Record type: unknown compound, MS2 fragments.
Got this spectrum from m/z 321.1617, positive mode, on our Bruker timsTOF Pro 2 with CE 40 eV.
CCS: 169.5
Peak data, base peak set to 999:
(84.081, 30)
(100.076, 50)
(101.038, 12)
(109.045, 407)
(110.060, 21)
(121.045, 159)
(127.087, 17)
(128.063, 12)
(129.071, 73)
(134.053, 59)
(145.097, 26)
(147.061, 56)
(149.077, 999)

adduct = [M+H]+
formula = C17H21FN2O3
smiles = C1CC(C(=O)N2CCCC(O)(C(N)=O)C2)(c2cccc(F)c2)C1
